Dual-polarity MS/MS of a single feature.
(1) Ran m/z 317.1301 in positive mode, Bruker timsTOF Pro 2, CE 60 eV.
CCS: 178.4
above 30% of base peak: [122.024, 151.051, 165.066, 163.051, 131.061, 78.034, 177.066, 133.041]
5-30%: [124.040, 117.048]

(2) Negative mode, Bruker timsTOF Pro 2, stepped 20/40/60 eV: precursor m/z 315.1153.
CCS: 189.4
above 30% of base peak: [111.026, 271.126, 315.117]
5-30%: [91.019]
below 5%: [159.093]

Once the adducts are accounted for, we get 316.1228 from 317.1301 as [M+H]+, 316.1226 from 315.1153 as [M-H]-.
1. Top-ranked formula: C17H17FN2O3
2. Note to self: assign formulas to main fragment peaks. from the [M+H]+ precursor, 177.066 C9H9N2O2+; 165.066 C8H9N2O2+; 151.051 C7H7N2O2+; 124.040 C6H6NO2+; 78.034 C5H4N+
3. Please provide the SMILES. O=C(O)c1ccc(N2CCC(Oc3ccc(F)cc3)CC2)nc1
4. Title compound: 6-[4-(4-fluorophenoxy)piperidin-1-yl]pyridine-3-carboxylic acid
